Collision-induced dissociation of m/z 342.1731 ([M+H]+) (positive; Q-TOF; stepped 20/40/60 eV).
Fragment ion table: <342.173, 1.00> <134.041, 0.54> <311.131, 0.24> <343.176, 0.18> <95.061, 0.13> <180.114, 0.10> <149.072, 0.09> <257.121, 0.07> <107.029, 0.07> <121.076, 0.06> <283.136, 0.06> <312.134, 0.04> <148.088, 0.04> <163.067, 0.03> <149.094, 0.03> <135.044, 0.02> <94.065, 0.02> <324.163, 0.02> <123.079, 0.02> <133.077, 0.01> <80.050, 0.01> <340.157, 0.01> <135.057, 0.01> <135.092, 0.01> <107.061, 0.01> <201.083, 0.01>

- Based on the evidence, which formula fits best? C18H20FN5O
- What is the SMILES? CNC(=O)C1CN(Cc2cc(C#N)ccc2F)CC1c1cnn(C)c1
- Compound: (3R,4S)-1-[(5-cyano-2-fluorophenyl)methyl]-N-methyl-4-(1-methyl-1H-pyrazol-4-yl)pyrrolidine-3-carboxamide
